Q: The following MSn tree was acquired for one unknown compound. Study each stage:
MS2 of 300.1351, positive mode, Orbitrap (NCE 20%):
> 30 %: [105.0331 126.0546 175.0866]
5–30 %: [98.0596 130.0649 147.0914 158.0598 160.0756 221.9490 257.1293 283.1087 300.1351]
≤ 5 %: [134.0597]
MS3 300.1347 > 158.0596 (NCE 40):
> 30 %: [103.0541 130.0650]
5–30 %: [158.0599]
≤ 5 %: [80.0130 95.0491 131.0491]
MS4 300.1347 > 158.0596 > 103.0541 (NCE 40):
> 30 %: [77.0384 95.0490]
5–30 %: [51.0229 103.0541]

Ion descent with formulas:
C16H18N3O3+ -(C6H10N2O2)-> C10H8NO+ -(C2HNO)-> C8H7+
1. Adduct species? [M+H]+
2. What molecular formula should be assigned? C16H17N3O3
3. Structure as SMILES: Cc1noc(-c2ccccc2)c1NC(=O)C1CCNC(=O)C1
